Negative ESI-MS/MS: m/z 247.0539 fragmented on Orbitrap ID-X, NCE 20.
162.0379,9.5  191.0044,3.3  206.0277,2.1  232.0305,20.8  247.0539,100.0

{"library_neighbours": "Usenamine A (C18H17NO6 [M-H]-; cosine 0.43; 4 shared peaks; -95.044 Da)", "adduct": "[M-H]-", "formula": "C12H12N2O2S", "class": "Organic oxygen compounds > Organooxygen compounds > Carbonyl compounds", "smiles": "CSc1ccc(C(=O)c2[nH]c(=O)[nH]c2C)cc1", "name": "Enoximone"}
